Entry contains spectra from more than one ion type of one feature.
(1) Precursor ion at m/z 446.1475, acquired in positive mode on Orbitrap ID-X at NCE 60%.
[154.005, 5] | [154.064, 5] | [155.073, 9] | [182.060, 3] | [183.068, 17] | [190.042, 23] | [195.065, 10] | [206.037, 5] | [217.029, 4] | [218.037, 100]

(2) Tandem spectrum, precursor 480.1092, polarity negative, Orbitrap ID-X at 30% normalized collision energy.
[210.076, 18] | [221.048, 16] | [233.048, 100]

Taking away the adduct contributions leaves 445.1402 from 446.1475 as [M+H]+, 445.1398 from 480.1092 as [M+Cl]-.
Formula: C22H24ClN3O5
Fragments: from the [M+Cl]- precursor, 233.048 C12H10ClN2O-; 221.048 C11H10ClN2O-
Name: 7'-CHLORO-1-(3,4,5-TRIMETHOXYBENZOYL)-3',4'-DIHYDRO-1'H-SPIRO[PIPERIDINE-4,2'-QUINAZOLIN]-4'-ONE
Smiles: COc1cc(C(=O)N2CCC3(CC2)NC(=O)c2ccc(Cl)cc2N3)cc(OC)c1OC
